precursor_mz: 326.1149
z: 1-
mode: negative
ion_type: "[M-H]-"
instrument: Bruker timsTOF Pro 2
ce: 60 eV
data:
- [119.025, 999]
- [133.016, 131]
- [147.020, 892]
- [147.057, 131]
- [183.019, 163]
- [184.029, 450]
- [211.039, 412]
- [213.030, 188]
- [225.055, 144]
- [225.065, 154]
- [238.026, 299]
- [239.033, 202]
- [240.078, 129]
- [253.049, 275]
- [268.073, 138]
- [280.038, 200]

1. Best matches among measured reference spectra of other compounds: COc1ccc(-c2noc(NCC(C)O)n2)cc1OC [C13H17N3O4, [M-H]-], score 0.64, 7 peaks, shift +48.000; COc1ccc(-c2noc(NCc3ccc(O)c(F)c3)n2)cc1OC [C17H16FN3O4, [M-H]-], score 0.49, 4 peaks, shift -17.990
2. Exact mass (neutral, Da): 327.1219
3. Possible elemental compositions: C17H17N3O4 (+0.8 ppm), C15H19F2N3OS (+1.5 ppm), C15H16F3N3O2 (+8.3 ppm), C9H18FN5O7 (+9.6 ppm); 51 CHNOPSFCl formulas within 10 ppm
4. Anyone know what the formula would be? C17H17N3O4
5. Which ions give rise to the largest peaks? 268.073 C14H10N3O3-, 240.078 C13H10N3O2-, 147.057 C8H7N2O-, 147.020 C7H3N2O2-
6. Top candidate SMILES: c1c(-c2noc(-c3cc(CC)[nH]c(=O)c3)n2)ccc(OC)c1OC
